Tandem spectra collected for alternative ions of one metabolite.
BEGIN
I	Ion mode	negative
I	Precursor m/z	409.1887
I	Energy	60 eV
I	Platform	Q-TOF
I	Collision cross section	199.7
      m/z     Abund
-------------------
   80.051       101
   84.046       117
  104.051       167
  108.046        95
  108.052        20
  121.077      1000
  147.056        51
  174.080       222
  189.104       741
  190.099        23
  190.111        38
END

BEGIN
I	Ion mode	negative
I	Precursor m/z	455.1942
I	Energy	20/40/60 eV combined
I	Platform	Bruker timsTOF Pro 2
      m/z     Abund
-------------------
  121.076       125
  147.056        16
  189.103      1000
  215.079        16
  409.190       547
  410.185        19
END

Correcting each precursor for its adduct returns 410.1960 from 409.1887 as [M-H]-; 410.1960 from 455.1942 as [M+HCOO]-.
1. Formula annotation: C22H26N4O4
2. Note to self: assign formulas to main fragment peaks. from the [M+HCOO]- precursor, 409.190 C22H25N4O4-, 189.103 C11H13N2O-, 121.076 C7H9N2-
3. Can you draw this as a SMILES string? Cc1ccc(NC(=O)C2CC2)cc1NC(=O)NC1CCN(C(=O)c2ccoc2)CC1
